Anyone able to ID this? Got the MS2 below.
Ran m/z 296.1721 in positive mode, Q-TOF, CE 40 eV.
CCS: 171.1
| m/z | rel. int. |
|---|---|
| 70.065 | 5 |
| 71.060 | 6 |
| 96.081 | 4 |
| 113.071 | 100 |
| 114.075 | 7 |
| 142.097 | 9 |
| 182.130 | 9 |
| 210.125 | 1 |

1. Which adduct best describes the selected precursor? [M+H]+
2. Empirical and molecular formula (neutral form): C13H21N5O3
3. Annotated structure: Cn1cc(OC2CN(CCN3CCNC3=O)CC2O)cn1
